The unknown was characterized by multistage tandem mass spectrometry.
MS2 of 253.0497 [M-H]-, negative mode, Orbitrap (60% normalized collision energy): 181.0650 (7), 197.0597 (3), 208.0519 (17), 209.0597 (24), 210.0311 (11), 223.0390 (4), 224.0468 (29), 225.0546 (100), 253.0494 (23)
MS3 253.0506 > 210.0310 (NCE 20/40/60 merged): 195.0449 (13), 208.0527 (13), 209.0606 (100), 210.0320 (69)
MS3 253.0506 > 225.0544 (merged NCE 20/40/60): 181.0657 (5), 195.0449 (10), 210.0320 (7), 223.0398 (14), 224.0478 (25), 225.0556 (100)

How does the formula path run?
C15H9O4- -(C2H3O)-> C13H6O3-
C15H9O4- -(CO)-> C14H9O3-
1. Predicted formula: C15H10O4
2. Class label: Benzenoids > Anthracenes
3. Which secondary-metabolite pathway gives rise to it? Polyketides; Polycyclic aromatic polyketides
4. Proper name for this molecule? Rubiadin
5. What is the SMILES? c12ccccc1C(=O)c1c(cc(O)c(C)c1O)C2=O
